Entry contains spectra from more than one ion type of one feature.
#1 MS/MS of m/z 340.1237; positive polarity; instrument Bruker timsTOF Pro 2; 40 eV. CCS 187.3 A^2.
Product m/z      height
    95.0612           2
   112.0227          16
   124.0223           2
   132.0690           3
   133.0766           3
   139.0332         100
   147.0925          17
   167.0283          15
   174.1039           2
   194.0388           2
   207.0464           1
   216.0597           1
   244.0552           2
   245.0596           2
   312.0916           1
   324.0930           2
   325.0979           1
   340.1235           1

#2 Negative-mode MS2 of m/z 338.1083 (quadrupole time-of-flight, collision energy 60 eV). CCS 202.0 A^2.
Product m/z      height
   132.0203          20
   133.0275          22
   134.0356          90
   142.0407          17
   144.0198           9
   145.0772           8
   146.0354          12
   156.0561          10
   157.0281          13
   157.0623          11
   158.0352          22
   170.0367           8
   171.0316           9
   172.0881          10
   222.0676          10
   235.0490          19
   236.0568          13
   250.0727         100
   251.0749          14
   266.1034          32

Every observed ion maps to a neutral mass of 339.1164 from 340.1237 as [M+H]+; 339.1156 from 338.1083 as [M-H]-.
FORMULA: C17H17N5OS
FRAGMENTS: from the [M-H]- precursor, 222.0676 C13H8N3O-; 145.0772 C9H9N2-
SMILES: Cc1csc(-c2cnc(C=Cc3c(C4CC4)cnn3C)[nH]c2=O)n1
